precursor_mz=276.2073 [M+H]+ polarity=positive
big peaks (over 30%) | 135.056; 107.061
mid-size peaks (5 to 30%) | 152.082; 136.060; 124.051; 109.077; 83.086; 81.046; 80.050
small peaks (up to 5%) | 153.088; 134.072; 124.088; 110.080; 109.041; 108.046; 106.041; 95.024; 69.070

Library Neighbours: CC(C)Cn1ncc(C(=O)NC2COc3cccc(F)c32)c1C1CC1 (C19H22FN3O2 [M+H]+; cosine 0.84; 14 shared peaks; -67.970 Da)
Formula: C16H25N3O
Smiles: CCCCC1CCCC1NC(=O)c1c[nH]nc1C1CC1
Instrument: Bruker timsTOF Pro 2
Collision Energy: 40 eV
Ccs: 172.1
